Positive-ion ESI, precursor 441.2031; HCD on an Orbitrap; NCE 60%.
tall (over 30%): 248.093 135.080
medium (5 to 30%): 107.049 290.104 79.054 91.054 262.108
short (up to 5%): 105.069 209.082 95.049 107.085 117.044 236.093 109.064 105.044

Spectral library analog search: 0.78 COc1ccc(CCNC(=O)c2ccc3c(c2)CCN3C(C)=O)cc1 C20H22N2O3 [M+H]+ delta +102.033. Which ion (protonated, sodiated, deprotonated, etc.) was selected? [M+H]+. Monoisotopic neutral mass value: 440.1961. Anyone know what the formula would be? C25H24N6O2. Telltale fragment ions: 91.054 = benzyl/tropylium. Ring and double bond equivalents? 17. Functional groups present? amide, benzene ring, pyrazole. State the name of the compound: N-(3-ethoxybenzyl)-3-(9-phenylpyrazolo[1,5-a][1,2,4]triazolo[3,4-c]pyrazin-3-yl)propanamide. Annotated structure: CCOc1cccc(CNC(=O)CCc2nnc3c4cc(-c5ccccc5)nn4ccn23)c1.
